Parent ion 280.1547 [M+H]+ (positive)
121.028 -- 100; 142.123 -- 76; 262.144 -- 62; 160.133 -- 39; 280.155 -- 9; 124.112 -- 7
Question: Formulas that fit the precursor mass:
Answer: C8H21N7O2S (-1.1 ppm), C15H21NO4 (+1.3 ppm), C13H23F2NOS (+2.1 ppm); 7 CHNOPSFCl formulas within 5 ppm
Question: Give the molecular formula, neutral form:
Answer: C15H21NO4
Question: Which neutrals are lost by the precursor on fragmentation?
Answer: H2O (water) to 262.144
Question: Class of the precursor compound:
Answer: Benzenoids > Benzene and substituted derivatives > Benzoic acids and derivatives
Question: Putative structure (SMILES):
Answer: O=C(O)CCCCCCCNC(=O)c1ccccc1O
Question: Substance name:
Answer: Salcaprozic acid
Question: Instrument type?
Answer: Orbitrap ID-X
Question: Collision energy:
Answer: NCE 15
